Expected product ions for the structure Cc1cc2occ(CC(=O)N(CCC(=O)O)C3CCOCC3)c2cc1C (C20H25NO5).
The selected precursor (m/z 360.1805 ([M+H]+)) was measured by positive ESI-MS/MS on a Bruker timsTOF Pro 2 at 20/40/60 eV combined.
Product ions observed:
Tall [30-100%]: m/z 159.0809 [C11H11O+] 174.1121 [C8H16NO3+]
Medium [5-30%]: m/z 91.0545 102.0555 [C4H8NO2+] 114.0919 [C6H12NO+] 116.0626 [C9H8+] 131.0855 [C10H11+] 173.0964 187.0757 [C12H11O2+] 199.0759 [C13H11O2+] 216.1027 [C13H14NO2+] 258.1133 [C15H16NO3+] 270.1128 [C16H16NO3+] 276.1232 [C15H18NO4+] 288.1237 [C16H18NO4+] 342.1710 [C20H24NO4+] 360.1813 [C20H26NO5+]
CCS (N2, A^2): 183.5
